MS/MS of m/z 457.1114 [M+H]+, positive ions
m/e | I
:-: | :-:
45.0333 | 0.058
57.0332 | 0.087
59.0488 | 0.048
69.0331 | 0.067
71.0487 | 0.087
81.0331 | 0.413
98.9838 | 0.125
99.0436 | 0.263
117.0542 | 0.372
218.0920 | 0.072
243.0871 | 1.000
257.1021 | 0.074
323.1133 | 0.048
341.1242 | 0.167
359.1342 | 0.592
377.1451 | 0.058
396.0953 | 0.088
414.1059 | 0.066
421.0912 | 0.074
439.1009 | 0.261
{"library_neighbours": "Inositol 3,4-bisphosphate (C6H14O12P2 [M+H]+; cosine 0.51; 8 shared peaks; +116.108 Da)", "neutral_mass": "456.1046", "candidate_formulas": "C17H21N4O9P (-1.1 ppm), C15H21ClF3N6O3P (-2.7 ppm), C14H22F2N6O5S2 (-4.4 ppm); 188 CHNOPSFCl formulas within 5 ppm", "formula": "C17H21N4O9P", "precursor_ion": "C17H22N4O9P+", "fragments": "439.1009 C17H20N4O8P+, 359.1342 C17H19N4O5+, 341.1242 C17H17N4O4+, 243.0871 C12H11N4O2+, 117.0542 C5H9O3+, 99.0436 C5H7O2+, 98.9838 H4O4P+, 81.0331 C5H5O+", "class": "Flavin nucleotides", "np_class": "Alkaloids / Pseudoalkaloids", "smiles": "Cc1cc2nc3c(=O)[nH]c(=O)nc-3n(CC(O)C(O)C(O)COP(=O)(O)O)c2cc1C", "name": "flavin mononucleotide", "main_genus": "Homo", "instrument": "Orbitrap ID-X", "collision_energy": "NCE 30"}
